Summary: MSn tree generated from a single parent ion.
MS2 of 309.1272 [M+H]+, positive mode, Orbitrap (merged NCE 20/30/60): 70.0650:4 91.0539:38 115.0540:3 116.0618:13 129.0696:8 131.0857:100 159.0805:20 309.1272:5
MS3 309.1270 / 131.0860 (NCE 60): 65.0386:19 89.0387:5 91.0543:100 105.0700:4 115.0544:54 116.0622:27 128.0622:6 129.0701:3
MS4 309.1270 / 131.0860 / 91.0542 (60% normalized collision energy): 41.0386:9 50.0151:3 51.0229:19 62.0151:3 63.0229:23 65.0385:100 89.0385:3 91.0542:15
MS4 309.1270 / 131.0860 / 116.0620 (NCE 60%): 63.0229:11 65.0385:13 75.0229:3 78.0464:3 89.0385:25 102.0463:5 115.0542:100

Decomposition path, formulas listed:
C15H21N2O3S+, minus C5H10N2O3S gives C10H11+, minus C3H4 gives C7H7+
C15H21N2O3S+, minus C5H10N2O3S gives C10H11+, minus CH3 gives C9H8+
Formula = C15H20N2O3S
Smiles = Cc1cccc(C2(C(=O)N3CCC(S(N)(=O)=O)C3)CC2)c1
